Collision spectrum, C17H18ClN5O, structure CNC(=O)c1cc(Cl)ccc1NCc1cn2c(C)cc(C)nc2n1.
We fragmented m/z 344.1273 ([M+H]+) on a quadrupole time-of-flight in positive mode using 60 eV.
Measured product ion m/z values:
- [160.087]=1000 [C9H10N3+]
- [134.072]=937 [C7H8N3+]
- [107.061]=503
- [120.057]=93
- [148.088]=68 [C8H10N3+]
- [119.061]=56 [C7H7N2+]
- [133.076]=45 [C8H9N2+]
- [92.050]=38 [C6H6N+]
- [93.045]=36
- [67.029]=31
- [80.050]=28
- [174.067]=27
- [249.113]=26 [C15H13N4+]
- [173.082]=21 [C9H9N4+]
- [118.053]=21 [C7H6N2+]
